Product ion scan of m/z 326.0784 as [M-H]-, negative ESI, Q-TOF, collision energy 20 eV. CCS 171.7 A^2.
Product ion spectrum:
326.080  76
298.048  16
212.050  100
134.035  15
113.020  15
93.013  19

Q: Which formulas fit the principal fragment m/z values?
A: 298.048 C12H10F2N3O2S-; 212.050 C8H10N3O2S-; 113.020 C6H3F2-
Q: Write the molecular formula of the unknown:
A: C14H15F2N3O2S
Q: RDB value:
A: 8
Q: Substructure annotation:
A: sulfonamide, benzene ring, pyrazole, aryl fluoride
Q: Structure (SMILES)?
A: Cn1nccc1S(=O)(=O)NC1(c2c(F)cccc2F)CCC1
